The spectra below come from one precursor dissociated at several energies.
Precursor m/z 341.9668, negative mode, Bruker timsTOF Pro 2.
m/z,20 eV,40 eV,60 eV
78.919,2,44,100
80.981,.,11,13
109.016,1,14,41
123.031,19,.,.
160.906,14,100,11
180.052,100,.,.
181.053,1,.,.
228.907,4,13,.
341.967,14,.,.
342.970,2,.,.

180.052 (C6H6N5O2-) is most intense at low collision energy but is overtaken by 78.919 (Br-) at high collision energy.
Note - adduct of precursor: [M-H]-. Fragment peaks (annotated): 180.052 C6H6N5O2-; 160.906 C4H2BrS-; 123.031 C4H3N4O-; 109.016 C3HN4O-; 80.981 C4HS-; 78.919 Br-. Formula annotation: C10H10BrN5O2S. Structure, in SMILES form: CNC(=O)Cn1cnc(NC(=O)c2ccc(Br)s2)n1.
